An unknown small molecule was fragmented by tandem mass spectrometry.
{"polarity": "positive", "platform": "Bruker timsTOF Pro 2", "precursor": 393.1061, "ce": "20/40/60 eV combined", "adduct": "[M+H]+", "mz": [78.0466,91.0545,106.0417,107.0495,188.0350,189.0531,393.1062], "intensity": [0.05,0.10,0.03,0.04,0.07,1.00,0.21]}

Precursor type [M+H]+; M(neutral) = 393.1061 - 1.0073 = 392.0988 Da.
187 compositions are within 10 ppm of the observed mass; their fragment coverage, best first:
C11H18Cl2N10O2 -0.8 ppm, 100%
C19H15F3N2O4 +1.1 ppm, 100%
C17H12N8O4 +1.7 ppm, 100%
Tie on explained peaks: C19H15F3N2O4 vs C17H12N8O4. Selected C19H15F3N2O4 at +1.1 ppm, RDBE 12.
Annotated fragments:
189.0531 C9H8F3O+, loss of C10H8N2O3
107.0495 C7H7O+, loss of C12H9F3N2O3
91.0545 C7H7+, loss of C12H9F3N2O4; benzyl/tropylium
78.0466 C6H6+, loss of C13H10F3N2O4
Observed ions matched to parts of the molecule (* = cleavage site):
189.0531 *Cc1cccc(OCC(F)(F)F)c1
91.0545 *Cc1cccc(*)c1
78.0466 *c1cccc(*)c1
The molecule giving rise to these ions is CN1C(=O)c2ccc(C(=O)NCc3cccc(OCC(F)(F)F)c3)cc2C1=O (C19H15F3N2O4).
